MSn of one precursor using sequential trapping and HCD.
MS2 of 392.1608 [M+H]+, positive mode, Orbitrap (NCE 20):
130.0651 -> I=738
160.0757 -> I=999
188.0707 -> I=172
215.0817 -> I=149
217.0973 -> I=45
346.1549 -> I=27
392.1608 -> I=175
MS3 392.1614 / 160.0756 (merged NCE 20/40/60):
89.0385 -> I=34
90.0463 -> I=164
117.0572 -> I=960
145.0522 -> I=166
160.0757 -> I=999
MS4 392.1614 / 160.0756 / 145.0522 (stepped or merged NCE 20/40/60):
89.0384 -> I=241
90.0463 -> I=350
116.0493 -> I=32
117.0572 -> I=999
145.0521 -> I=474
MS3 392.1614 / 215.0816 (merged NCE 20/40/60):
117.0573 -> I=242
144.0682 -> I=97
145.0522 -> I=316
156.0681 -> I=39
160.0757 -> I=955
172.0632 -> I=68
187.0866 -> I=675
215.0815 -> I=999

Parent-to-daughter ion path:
C22H22N3O4+, minus C12H12N2O3 gives C10H10NO+, minus CH3 gives C9H7NO+
C22H22N3O4+, minus C10H11NO2 gives C12H11N2O2+
Formula: C22H21N3O4
Smiles: COc1ccc2c(ccn2CC(=O)NC(Cc2c[nH]c3ccccc23)C(=O)O)c1
